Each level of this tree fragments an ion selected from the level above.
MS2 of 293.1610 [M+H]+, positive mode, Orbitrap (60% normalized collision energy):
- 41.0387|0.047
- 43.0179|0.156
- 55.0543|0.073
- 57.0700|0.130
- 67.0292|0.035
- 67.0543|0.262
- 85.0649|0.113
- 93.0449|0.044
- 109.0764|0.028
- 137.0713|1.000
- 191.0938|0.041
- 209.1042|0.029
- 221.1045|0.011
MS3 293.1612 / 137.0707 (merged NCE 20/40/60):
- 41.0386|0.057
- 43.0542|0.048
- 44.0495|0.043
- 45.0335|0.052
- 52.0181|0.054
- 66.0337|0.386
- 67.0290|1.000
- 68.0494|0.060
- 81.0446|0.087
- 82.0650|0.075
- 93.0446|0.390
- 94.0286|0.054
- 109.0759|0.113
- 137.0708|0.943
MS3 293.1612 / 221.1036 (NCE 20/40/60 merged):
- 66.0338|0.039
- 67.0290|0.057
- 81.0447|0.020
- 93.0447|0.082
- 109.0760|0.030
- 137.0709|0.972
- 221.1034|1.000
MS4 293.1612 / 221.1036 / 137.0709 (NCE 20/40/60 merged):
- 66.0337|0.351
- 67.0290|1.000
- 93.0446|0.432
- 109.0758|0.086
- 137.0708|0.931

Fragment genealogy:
C14H21N4O3+, minus C4H8O gives C10H13N4O2+
Formula: C14H20N4O3
Smiles: O=C(NCC1CCCO1)c1cc(N2CCOCC2)ncn1
